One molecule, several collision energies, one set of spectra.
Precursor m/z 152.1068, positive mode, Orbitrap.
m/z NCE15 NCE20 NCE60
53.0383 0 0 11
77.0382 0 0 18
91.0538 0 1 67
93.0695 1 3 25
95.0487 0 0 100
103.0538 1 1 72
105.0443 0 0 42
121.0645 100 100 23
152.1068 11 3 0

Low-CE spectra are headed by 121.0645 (C8H9O+); high-CE spectra are headed by 95.0487 (C6H7O+).
{"adduct": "[M+H]+", "fragments": "121.0645 C8H9O+; 103.0538 C8H7+; 95.0487 C6H7O+; 93.0695 C7H9+; 91.0538 C7H7+; 77.0382 C6H5+", "formula": "C9H13NO", "name": "N-Methyltyramine", "smiles": "CNCCc1ccc(O)cc1", "reported_from": "Hordeum vulgare, Vachellia rigidula, Senegalia berlandieri and 19 more"}
